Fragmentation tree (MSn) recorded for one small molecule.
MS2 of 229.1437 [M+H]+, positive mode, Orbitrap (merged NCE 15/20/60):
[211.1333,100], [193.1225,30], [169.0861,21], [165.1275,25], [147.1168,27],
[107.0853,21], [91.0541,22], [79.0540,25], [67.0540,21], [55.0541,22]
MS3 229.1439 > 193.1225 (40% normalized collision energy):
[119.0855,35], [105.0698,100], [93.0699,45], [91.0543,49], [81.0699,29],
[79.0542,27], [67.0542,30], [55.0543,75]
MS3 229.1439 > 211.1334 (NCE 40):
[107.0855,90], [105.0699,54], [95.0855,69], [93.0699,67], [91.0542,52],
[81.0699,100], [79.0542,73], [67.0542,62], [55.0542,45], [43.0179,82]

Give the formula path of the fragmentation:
C12H21O4+ -(H4O2)-> C12H17O2+
C12H21O4+ -(H2O)-> C12H19O3+
Question: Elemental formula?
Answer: C12H20O4
Question: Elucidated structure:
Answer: CC1=C(CCCCC(O)C(C)O)COC1=O
